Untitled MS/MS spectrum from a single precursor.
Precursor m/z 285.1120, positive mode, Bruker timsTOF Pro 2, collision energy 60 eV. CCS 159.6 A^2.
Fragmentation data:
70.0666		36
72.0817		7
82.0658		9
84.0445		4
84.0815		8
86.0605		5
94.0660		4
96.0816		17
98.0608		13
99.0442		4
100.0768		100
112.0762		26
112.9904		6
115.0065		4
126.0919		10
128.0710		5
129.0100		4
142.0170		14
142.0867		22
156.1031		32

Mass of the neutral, [M+H]+ basis: 285.1120 - 1.0073 = 284.1047 Da
A 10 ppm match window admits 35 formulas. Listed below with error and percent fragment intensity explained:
C12H17ClN4O2 +2.5 ppm, 100%
C10H16N6O2S -2.9 ppm, 100%
C11H17N4O3P +3.2 ppm, 100%
Coverage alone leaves C12H17ClN4O2 and C10H16N6O2S tied. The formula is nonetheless C12H17ClN4O2 (+2.5 ppm, RDBE 6).
Can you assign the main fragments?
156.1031 C8H14NO2+, loss of C4H4ClN3
142.0867 C7H12NO2+, loss of C5H6ClN3
142.0170 C5H5ClN3+, loss of C7H13NO2
126.0919 C7H12NO+, loss of C5H6ClN3O
112.0762 C6H10NO+, loss of C6H8ClN3O
100.0768 C5H10NO+, loss of C7H8ClN3O; methylene-morpholinium
98.0608 C5H8NO+, loss of C7H10ClN3O
96.0816 C6H10N+, loss of C6H8ClN3O2
70.0666 C4H8N+, loss of C8H10ClN3O2
Putative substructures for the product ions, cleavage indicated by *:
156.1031 *CC12COCCN1CCOC2
142.0867 *C12COCCN1CCOC2
142.0170 *CNc1ncc(Cl)cn1
Verdict: N12CCOCC1(CNc1ncc(Cl)cn1)COCC2 (formula C12H17ClN4O2).
